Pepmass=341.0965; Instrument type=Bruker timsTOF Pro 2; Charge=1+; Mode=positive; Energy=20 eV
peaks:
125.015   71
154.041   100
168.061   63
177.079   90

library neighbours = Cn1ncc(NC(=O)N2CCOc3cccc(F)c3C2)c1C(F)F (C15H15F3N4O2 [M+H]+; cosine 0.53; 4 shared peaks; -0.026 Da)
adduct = [M+H]+
neutral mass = 340.0902
formula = C15H15ClF2N4O
smiles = Cn1ncc(NC(=O)N2CC(c3ccc(Cl)cc3)C2)c1C(F)F
